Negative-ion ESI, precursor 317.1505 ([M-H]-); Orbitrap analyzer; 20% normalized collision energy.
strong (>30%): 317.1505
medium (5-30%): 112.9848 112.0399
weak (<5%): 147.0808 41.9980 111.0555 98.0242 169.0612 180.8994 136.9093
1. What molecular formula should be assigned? C17H22N2O4
2. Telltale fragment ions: 41.9980 = cyanate
3. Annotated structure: CC(O)(CCc1ccccc1)CNC(=O)CN1C(=O)CCC1=O
